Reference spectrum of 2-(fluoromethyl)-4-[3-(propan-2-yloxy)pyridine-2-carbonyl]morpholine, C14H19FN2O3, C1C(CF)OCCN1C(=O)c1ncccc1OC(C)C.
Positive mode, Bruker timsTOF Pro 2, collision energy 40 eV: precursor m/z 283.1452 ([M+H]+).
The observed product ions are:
mass/charge height
66.035      2
94.030      100
100.077     4
102.072     5
120.083     49
122.025     31
122.061     2
146.061     6
Ion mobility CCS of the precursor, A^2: 161.2
